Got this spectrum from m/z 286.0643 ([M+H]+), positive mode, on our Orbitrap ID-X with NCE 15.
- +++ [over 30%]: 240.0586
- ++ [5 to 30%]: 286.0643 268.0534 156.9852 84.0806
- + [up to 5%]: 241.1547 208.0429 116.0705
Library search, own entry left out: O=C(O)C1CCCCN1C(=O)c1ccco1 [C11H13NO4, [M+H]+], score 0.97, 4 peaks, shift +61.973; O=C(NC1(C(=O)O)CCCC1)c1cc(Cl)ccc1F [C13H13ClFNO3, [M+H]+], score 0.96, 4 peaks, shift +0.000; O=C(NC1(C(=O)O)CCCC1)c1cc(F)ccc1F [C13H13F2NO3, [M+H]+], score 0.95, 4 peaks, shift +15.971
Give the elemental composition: C13H13ClFNO3
Deduce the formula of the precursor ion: C13H14ClFNO3+
Identify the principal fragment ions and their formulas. 268.0534 C13H12ClFNO2+, 240.0586 C12H12ClFNO+, 156.9852 C7H3ClFO+, 84.0806 C5H10N+
What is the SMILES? C1CCCC1(NC(=O)c1cccc(F)c1Cl)C(=O)O
